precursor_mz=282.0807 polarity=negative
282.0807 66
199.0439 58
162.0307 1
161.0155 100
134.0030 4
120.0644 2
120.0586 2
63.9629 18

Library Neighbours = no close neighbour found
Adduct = [M-H]-
Formula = C13H17NO4S
Groups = amide; sulfone; methoxy; benzene ring
Smiles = COc1cccc(CS(=O)(=O)CC(=O)NC2CC2)c1
Instrument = Bruker timsTOF Pro 2
Collision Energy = 20 eV
Ccs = 160.8
